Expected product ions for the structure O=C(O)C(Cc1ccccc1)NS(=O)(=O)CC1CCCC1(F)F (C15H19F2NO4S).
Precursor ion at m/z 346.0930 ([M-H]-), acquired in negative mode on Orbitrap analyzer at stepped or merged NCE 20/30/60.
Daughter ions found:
346.093 = 94 "C15H18F2NO4S-", 183.029 = 68 "C6H9F2O2S-", 178.034 = 11 "C6H9FNO2S-", 164.071 = 100 "C9H10NO2-", 147.045 = 20 "C9H7O2-", 72.009 = 9 "C2H2NO2-", 64.970 = 9 "HO2S-", 63.962 = 89 "O2S-"
